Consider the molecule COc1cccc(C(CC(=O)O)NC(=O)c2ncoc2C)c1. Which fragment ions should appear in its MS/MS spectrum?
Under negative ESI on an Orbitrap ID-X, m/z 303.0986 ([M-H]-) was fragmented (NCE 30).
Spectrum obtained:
mz_values = np.array([125.035, 41.998, 82.029, 97.040, 303.098, 59.013])
intensity_values = np.array([100.0, 46.1, 7.5, 5.1, 4.5, 3.0])
ion = ["C5H5N2O2-", "CNO-", "C4H4NO-", "C4H5N2O-", "C15H15N2O5-", "C2H3O2-"]
